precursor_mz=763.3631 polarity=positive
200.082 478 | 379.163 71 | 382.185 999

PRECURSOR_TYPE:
[2M+H]+
Enter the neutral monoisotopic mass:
381.1776
Top-ranked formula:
C18H22F3N5O
Give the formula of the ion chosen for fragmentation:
C36H45F6N10O2+
Fragment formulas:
382.185 C18H23F3N5O+
Which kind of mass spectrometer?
Bruker timsTOF Pro 2
CE:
40 eV
Collision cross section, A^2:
271.0
